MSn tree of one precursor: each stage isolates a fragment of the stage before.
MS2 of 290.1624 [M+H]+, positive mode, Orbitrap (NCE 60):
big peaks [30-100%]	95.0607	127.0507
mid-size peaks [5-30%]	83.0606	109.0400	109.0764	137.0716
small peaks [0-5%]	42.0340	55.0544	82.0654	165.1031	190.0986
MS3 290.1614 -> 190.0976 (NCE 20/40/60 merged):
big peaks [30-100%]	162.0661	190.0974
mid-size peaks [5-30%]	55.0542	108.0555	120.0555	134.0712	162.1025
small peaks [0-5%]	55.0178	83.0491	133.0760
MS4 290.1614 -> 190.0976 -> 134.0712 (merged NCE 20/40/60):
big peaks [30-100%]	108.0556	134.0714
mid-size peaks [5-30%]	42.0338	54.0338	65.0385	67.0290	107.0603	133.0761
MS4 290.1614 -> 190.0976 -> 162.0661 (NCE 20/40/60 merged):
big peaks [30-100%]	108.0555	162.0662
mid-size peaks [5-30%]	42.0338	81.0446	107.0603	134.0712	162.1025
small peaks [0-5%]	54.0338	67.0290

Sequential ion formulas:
C14H20N5O2+ -(C4H8N2O)-> C10H12N3O+ -(C3H4O)-> C7H8N3+
C14H20N5O2+ -(C4H8N2O)-> C10H12N3O+ -(C2H4)-> C8H8N3O+
1. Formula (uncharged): C14H19N5O2
2. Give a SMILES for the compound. Cn1cnc(C(=O)NCC2(c3cnn(C)c3)CCCO2)c1
